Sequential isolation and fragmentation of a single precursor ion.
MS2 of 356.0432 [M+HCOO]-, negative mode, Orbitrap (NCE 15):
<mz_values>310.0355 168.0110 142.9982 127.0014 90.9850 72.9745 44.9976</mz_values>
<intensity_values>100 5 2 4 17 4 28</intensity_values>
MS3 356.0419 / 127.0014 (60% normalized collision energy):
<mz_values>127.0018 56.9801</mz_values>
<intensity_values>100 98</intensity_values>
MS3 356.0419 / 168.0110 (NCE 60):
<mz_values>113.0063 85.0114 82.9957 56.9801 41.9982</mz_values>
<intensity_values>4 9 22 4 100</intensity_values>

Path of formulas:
C15H15FNO4S2-, minus C9H11NO4S gives C6H4FS-
Provide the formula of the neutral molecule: C14H14FNO2S2
Propose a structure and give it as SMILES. O=C(CSc1ccc(F)cc1)NCC(O)c1ccsc1
